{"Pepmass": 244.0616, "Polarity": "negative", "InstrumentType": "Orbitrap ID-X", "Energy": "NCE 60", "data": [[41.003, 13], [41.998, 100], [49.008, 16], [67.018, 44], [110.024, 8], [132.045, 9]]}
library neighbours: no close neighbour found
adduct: [M-H]-
candidate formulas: C13H11NO4 (+0.3 ppm), C6H17ClN3O3P (-3.0 ppm), C8H14F3NO2S (-3.5 ppm), C7H17Cl2N3O2 (-3.7 ppm), C8H12ClN5O2 (+3.8 ppm); 9 CHNOPSFCl formulas within 5 ppm
formula: C13H11NO4
diagnostic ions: 41.998 = cyanate
smiles: Cc1ccc(C(=O)O)cc1NC(=O)c1ccco1
